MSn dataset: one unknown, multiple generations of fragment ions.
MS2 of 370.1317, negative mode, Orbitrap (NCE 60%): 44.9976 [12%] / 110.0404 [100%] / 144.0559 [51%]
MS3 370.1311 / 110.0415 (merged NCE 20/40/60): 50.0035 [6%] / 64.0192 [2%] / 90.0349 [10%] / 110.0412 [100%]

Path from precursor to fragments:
C18H17FN5O3-, minus C12H12N4O3 gives C6H5FN-
{"adduct": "[M+HCOO]-", "formula": "C17H16FN5O", "smiles": "O=C(NCCn1ccc(-c2ccccn2)n1)Nc1ccc(F)cc1"}
